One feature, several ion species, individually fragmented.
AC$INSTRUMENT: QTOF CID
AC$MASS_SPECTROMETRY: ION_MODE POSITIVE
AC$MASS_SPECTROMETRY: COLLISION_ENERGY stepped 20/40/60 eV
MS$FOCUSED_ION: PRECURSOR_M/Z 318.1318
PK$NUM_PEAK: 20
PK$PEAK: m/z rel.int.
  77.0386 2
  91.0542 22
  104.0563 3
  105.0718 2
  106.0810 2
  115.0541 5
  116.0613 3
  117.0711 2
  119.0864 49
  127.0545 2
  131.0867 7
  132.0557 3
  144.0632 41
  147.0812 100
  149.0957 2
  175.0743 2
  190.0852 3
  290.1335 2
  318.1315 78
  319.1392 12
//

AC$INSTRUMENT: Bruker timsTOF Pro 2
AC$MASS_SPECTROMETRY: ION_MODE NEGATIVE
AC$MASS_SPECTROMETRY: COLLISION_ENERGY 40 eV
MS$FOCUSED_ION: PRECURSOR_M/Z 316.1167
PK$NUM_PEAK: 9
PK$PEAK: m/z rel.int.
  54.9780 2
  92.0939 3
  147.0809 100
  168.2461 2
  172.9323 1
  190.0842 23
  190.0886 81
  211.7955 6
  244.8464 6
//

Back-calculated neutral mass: 317.1245 from 318.1318 as [M+H]+, 317.1240 from 316.1167 as [M-H]-.
{"formula": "C15H18F3NO3", "fragments": "from the [M+H]+ precursor, 144.0632 C4H9F3NO+, 115.0541 C9H7+, 91.0542 C7H7+", "smiles": "Cc1cc2c(cc1C)OC(C(=O)NCCC(O)C(F)(F)F)C2", "name": "5,6-dimethyl-N-(4,4,4-trifluoro-3-hydroxybutyl)-2,3-dihydro-1-benzofuran-2-carboxamide"}
